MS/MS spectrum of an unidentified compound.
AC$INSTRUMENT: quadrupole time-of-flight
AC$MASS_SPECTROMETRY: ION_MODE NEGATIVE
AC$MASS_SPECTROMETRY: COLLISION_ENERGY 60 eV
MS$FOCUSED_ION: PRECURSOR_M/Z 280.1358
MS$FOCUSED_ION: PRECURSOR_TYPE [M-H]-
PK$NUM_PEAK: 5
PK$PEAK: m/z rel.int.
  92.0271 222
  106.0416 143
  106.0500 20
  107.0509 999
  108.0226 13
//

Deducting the [M-H]- adduct from the precursor gives 280.1358 + 1.0073 = 281.1431 Da.
Of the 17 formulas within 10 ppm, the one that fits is C15H20FNO3 (+1.3 ppm, RDBE 6).
Fragment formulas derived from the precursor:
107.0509 C4H8FO2-, loss of C11H11NO
106.0416 C7H6O-, loss of C8H13FNO2
92.0271 C6H4O-, loss of C9H15FNO2
Substructure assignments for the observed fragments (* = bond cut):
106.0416 *Oc1cccc(C)c1
92.0271 *Oc1cccc(*)c1
Structure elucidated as Cc1cccc(OCCN2CCC(CF)(C(=O)O)C2)c1; its formula is C15H20FNO3.
